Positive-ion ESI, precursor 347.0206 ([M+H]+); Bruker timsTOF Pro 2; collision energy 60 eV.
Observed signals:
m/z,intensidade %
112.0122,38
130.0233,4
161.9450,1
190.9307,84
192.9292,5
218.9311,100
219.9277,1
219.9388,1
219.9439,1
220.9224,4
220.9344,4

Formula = C13H13BrF2N2O2
Smiles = CC1CN(C(=O)c2cc(F)c(F)cc2Br)CC1C(N)=O
